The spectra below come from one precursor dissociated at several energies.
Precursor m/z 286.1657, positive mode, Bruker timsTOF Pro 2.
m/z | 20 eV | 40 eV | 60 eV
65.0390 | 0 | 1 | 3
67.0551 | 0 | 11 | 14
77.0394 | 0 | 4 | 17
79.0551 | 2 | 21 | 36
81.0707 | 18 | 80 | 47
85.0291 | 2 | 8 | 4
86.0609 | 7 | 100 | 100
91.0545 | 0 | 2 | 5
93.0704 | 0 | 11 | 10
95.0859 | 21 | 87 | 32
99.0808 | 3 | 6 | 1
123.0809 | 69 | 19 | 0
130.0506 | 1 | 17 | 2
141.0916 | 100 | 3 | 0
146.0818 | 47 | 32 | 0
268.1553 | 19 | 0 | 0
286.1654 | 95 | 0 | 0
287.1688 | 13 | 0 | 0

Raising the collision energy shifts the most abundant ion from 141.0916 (C8H13O2+) to 86.0609 (C4H8NO+).
adduct	[M+H]+
fragments	268.1553 C14H22NO4+, 146.0818 C6H12NO3+, 141.0916 C8H13O2+, 130.0506 C5H8NO3+, 123.0809 C8H11O+, 95.0859 C7H11+, 93.0704 C7H9+, 86.0609 C4H8NO+
formula	C14H23NO5
smiles	CC1CCC(CCC(=O)N2CCOCC2CC(=O)O)O1
